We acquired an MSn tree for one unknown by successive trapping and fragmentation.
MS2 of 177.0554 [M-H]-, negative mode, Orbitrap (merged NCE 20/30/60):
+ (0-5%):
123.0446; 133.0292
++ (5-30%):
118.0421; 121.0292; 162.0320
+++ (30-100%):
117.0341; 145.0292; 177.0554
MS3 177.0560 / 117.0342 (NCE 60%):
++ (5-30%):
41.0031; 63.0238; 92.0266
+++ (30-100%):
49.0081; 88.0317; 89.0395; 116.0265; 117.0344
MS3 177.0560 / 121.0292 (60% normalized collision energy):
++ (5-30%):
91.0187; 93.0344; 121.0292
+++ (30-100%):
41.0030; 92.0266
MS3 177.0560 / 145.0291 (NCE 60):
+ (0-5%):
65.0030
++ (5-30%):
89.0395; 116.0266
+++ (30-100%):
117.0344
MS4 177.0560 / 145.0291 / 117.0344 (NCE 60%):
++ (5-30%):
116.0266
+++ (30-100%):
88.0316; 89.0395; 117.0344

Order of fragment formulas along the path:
C10H9O3-, minus C2H4O2 gives C8H5O-
C10H9O3-, minus C3H4O gives C7H5O2-
C10H9O3-, minus CH4O gives C9H5O2-, minus CO gives C8H5O-
FORMULA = C10H10O3
SMILES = COC(=O)C=Cc1ccc(O)cc1
NAME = Methyl 4-hydroxycinnamate
REPORTED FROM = Plumeria obtusa, Phellodendron chinense, among others
